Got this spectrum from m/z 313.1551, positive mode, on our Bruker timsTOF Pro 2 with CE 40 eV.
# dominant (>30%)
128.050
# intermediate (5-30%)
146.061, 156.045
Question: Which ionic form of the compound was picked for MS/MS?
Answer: [M+H]+
Question: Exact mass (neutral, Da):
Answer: 312.1474
Question: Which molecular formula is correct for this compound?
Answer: C18H20N2O3
Question: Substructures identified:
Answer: carboxylic acid, amide, benzene ring, pyridine, piperidine
Question: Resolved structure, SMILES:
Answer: O=C(O)CCC1CCCN(C(=O)c2cc3ccccc3cn2)C1
